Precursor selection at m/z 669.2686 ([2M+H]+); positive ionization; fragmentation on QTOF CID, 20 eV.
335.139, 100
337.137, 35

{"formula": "C15H19ClN6O"}
